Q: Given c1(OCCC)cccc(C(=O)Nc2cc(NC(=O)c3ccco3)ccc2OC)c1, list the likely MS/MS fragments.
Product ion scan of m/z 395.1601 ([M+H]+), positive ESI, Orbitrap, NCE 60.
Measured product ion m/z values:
{163.075, 87} (C10H11O2+)
{153.091, 27}
{121.039, 19}
{121.028, 100} (C7H5O2+)
{111.044, 31}
{93.033, 7} (C6H5O+)
{91.054, 6} (C7H7+)
{65.038, 16} (C5H5+)
